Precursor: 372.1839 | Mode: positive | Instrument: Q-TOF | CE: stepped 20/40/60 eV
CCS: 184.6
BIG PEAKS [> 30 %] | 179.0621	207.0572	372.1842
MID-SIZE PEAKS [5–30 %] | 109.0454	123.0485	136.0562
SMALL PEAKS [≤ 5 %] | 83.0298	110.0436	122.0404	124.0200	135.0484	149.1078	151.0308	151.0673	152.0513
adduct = [M+H]+
fragments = 207.0572 C10H8FN2O2+, 179.0621 C9H8FN2O+, 109.0454 C7H6F+
diagnostic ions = 109.0454 = fluorobenzyl
formula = C19H22FN5O2
groups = amide, urea, benzene ring, piperidine, imidazole, aryl fluoride
smiles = O=C(c1cc(N2CCNC2=O)ccc1F)N1CCC(Cc2ncc[nH]2)CC1
name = 1-(4-fluoro-3-{4-[(1H-imidazol-2-yl)methyl]piperidine-1-carbonyl}phenyl)imidazolidin-2-one
